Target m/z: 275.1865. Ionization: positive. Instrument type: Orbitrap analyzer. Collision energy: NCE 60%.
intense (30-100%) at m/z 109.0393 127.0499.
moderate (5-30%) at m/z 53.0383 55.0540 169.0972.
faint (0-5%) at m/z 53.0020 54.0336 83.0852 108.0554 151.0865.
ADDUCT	[M+H]+
NEUTRAL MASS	274.1794
FORMULA	C15H22N4O
PRECURSOR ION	C15H23N4O+
FRAGMENTS	109.0393 C5H5N2O+; 55.0540 C4H7+; 53.0383 C4H5+
SMILES	Cc1cc(-c2nc(C3CCCCC3)no2)nn1C(C)C
